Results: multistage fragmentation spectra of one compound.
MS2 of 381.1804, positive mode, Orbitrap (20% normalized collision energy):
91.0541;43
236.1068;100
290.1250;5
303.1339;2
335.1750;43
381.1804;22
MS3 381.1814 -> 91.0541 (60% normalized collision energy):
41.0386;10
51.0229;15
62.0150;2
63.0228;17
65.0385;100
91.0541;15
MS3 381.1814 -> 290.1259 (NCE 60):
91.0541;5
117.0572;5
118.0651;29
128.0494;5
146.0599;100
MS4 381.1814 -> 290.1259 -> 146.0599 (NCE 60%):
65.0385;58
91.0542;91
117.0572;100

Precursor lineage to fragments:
C22H25N2O4+ -(C15H18N2O4)-> C7H7+
C22H25N2O4+ -(C7H7)-> C15H18N2O4+ -(C6H10NO3)-> C9H8NO+
Ionized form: [M+H]+. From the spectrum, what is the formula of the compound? C22H24N2O4. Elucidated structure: CC(C)C(NC(=O)Cn1ccc2ccc(OCc3ccccc3)cc21)C(=O)O.
